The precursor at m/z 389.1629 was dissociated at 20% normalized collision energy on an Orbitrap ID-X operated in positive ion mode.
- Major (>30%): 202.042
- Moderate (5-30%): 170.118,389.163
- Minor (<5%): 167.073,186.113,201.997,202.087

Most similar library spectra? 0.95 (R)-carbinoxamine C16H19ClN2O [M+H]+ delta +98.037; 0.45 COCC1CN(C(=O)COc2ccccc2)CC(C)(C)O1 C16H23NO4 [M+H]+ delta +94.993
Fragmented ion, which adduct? [M+H]+
Suggest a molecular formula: C21H25ClN2O3
Annotation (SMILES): C1CC(OC(c2ccc(Cl)cc2)c2ccccn2)CCN1CCCC(=O)O
What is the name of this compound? Bepotastine
